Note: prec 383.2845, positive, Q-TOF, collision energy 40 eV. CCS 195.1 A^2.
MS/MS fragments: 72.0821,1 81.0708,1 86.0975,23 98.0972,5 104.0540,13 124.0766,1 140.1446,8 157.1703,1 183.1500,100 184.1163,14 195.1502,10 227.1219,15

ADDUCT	[M+H]+
PRECURSOR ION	C20H39N4OS+
FORMULA	C20H38N4OS
RDBE	4
SMILES	CC(C)(CNC(=O)NCC1(N2CCSCC2)CCCC1)N1CCCCC1
